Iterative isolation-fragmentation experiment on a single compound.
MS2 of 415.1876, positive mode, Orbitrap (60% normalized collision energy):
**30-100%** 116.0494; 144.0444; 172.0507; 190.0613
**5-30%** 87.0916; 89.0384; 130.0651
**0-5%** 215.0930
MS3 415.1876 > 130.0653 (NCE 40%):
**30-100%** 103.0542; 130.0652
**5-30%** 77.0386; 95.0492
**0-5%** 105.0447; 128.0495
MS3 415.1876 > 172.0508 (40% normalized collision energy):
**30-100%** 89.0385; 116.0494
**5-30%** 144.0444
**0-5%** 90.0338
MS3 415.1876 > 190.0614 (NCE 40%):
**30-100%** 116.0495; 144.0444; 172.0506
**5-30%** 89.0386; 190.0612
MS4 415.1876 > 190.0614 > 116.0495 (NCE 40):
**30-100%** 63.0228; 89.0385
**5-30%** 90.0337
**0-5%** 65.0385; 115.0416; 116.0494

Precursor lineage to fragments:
C23H23N6O2+ -(C14H15N5O2)-> C9H8N+
C23H23N6O2+ -(C14H17N3O)-> C9H6N3O+
C23H23N6O2+ -(C14H15N3)-> C9H8N3O2+ -(CH2N2O2)-> C8H6N+
1. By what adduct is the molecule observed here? [M+H]+
2. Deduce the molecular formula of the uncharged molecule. C23H22N6O2
3. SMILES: n1[nH]c(C(=O)N2CCN(C(=O)Cc3c[nH]c4ccccc34)CC2)cc1-c1ccncc1
4. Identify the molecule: 2-(1H-INDOL-3-YL)-1-{4-[5-(PYRIDIN-4-YL)-1H-PYRAZOLE-3-CARBONYL]PIPERAZIN-1-YL}ETHAN-1-ONE
